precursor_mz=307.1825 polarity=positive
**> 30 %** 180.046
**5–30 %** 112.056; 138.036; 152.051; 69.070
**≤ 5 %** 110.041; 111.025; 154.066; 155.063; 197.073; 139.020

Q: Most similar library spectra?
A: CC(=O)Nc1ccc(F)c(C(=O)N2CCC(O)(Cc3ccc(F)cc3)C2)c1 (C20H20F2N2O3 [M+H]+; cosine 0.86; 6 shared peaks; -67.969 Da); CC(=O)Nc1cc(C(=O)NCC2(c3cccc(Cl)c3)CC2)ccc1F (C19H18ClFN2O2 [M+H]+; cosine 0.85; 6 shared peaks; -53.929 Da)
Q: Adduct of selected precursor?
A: [M+H]+
Q: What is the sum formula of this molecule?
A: C17H23FN2O2
Q: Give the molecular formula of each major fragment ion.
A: 180.046 C9H7FNO2+; 138.036 C7H5FNO+; 112.056 C6H7FN+
Q: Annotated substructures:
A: amide, benzene ring, aryl fluoride
Q: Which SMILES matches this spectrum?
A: N(CCCC1CCCC1)C(=O)c1cc(NC(C)=O)ccc1F
Q: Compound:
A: N-(3-cyclopentylpropyl)-5-acetamido-2-fluorobenzamide
Q: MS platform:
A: Bruker timsTOF Pro 2
Q: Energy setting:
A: 40 eV
Q: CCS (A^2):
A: 178.8
